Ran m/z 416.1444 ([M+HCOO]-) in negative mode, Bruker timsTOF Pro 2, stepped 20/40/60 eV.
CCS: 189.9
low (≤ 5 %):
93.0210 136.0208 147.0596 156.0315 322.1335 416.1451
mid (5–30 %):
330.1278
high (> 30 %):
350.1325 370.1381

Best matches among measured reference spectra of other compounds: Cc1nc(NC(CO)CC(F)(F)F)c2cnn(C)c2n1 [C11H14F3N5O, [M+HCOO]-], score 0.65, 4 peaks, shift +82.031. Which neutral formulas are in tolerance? C17H20F3N3O3 (+1.4 ppm), C15H22F5N3S (+2.0 ppm), C13H19F2N9S (+2.6 ppm), C13H16F3N9O (+8.6 ppm), C9H21F4N5O6 (+9.2 ppm); 82 CHNOPSFCl formulas within 10 ppm. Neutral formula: C17H20F3N3O3. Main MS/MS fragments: 370.1381 C17H19F3N3O3-; 350.1325 C17H18F2N3O3-; 136.0208 C7H3FNO-. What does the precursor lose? CH2O2 (formic acid from the adduct) to 370.1381. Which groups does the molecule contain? amide, pyridine, piperidine, trifluoromethyl. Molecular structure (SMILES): O(CC(F)(F)F)c1ccc(C(=O)N2CCCC(C(=O)NC3CC3)C2)nc1. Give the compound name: N-cyclopropyl-1-[5-(2,2,2-trifluoroethoxy)pyridine-2-carbonyl]piperidine-3-carboxamide.
